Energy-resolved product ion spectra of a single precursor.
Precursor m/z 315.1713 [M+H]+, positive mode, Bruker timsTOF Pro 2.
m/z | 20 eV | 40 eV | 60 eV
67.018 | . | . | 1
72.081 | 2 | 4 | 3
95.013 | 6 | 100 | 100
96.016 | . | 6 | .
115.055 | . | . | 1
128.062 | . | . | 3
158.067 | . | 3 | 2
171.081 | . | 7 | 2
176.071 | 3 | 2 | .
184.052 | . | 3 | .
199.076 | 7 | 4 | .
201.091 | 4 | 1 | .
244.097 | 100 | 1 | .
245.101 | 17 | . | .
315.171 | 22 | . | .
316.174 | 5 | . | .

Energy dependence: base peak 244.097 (C14H14NO3+) at low CE -> 95.013 (C5H3O2+) at high CE.
1. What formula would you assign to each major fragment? 244.097 C14H14NO3+; 95.013 C5H3O2+
2. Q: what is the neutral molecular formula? C18H22N2O3
3. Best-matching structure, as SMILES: COc1cccc(C(CNC(=O)c2ccco2)N2CCCC2)c1
